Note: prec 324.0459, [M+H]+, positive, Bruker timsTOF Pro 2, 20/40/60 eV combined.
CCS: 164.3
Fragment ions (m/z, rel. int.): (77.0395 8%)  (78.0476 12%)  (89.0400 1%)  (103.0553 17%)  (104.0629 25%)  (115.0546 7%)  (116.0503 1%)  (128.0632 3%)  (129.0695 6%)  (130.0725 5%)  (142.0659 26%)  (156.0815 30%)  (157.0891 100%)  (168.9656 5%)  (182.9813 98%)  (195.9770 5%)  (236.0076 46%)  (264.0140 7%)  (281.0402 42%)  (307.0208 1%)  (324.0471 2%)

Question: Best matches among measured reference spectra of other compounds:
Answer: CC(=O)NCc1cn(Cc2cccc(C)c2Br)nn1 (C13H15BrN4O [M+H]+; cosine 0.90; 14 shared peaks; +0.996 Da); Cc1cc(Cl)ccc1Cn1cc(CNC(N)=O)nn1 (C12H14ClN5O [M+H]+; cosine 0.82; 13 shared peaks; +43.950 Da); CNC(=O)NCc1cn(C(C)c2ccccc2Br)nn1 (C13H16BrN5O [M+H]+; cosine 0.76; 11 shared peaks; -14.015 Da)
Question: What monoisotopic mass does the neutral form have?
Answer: 323.0382
Question: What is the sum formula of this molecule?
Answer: C12H14BrN5O
Question: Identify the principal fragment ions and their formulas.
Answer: 281.0402 C11H14BrN4+; 182.9813 C8H8Br+; 104.0629 C8H8+; 103.0553 C8H7+; 77.0395 C6H5+
Question: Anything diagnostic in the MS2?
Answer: 77.0395 = phenyl
Question: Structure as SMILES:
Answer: Cc1cccc(Cn2cc(CNC(N)=O)nn2)c1Br
Question: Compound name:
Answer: ({1-[(2-bromo-3-methylphenyl)methyl]-1H-1,2,3-triazol-4-yl}methyl)urea
